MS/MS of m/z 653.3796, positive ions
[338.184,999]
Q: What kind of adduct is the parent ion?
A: [2M+Na]+
Q: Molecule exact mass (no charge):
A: 315.1947
Q: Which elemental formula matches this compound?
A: C18H25N3O2
Q: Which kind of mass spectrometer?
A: Bruker timsTOF Pro 2
Q: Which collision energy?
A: 60 eV
Q: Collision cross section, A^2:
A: 262.8
